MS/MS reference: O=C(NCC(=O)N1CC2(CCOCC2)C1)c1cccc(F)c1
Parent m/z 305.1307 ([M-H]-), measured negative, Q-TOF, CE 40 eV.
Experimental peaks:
```
134.041; 100 C8H5FN-
178.031; 40 C9H5FNO2-
95.030; 30 C6H4F-
114.035; 6 C8H4N-
83.026; 4
111.019; 3 C4H3N2O2-
```
Ion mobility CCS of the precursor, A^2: 173.9
